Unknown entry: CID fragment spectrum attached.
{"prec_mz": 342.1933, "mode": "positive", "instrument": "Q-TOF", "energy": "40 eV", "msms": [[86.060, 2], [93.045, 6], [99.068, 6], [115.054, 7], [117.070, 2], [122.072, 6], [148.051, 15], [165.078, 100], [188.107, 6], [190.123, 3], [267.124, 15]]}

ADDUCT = [M+H]+
FORMULA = C18H23N5O2
SMILES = CN(CC1OCCN(C)C1c1ccccc1)c1ccc(C(N)=O)nn1
